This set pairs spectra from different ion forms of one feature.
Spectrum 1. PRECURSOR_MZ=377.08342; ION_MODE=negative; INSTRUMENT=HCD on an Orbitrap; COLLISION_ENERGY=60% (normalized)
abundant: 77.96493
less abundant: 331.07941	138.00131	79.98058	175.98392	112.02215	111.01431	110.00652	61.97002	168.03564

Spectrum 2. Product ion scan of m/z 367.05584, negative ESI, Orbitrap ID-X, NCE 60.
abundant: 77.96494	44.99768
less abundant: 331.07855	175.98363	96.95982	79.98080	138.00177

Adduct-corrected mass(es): 332.0852 from 377.08342 as [M+HCOO]-, 332.0864 from 367.05584 as [M+Cl]-.
Formula	C13H20N2O4S2
Fragments	from the [M+Cl]- precursor, 331.07855 C13H19N2O4S2-, 96.95982 HO4S-, 79.98080 H2NO2S-, 77.96494 NO2S-
Smiles	C1OCCCC1CN(C)C(=O)c1sc(S(N)(=O)=O)cc1C
